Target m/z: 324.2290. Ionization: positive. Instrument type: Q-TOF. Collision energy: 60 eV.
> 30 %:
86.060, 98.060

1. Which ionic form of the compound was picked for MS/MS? [M+H]+
2. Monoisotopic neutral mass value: 323.2209
3. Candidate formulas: C17H29N3O3 (+2.6 ppm), C12H30ClN7O (+5.2 ppm), C14H33N3O3S (-7.9 ppm); 15 CHNOPSFCl formulas within 10 ppm
4. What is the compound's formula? C17H29N3O3
5. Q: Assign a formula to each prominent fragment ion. 98.060 C5H8NO+, 86.060 C4H8NO+
6. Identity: 4-{[cyclopropyl(4-methylcyclohexyl)carbamoyl]methyl}morpholine-3-carboxamide
7. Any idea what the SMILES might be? CC1CCC(N(C(=O)CN2CCOCC2C(N)=O)C2CC2)CC1
